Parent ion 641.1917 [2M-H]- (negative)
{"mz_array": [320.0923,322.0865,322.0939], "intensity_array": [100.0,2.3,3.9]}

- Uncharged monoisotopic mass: 321.0993
- Formula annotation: C14H16ClN5O2
- Which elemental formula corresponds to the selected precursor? C28H31Cl2N10O4-
- For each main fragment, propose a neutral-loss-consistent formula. 320.0923 C14H15ClN5O2-
- Deduced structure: n1n[nH]c(C2CCCN(C(=O)c3cc(Cl)ccc3OC)C2)n1
- Which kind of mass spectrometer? Bruker timsTOF Pro 2
- Collision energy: stepped 20/40/60 eV
- Collision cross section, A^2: 232.8
